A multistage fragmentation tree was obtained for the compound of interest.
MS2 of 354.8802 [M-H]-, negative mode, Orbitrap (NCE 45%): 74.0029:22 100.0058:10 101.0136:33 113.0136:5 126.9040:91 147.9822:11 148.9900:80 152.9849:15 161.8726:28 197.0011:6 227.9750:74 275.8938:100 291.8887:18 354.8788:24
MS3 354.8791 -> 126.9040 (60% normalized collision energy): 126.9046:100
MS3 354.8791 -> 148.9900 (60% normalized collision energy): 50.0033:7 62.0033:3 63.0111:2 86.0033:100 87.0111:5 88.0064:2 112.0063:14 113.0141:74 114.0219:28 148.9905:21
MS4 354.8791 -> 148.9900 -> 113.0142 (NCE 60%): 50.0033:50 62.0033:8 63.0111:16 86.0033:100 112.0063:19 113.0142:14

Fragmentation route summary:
C8H5ClIN2O2S- -(C8H5ClN2O2S)-> I-
C8H5ClIN2O2S- -(CH3IO2S)-> C7H2ClN2- -(ClH)-> C7HN2-
formula	C8H6ClIN2O2S
smiles	CS(=O)(=O)c1nc2cc(I)c(Cl)cc2[nH]1
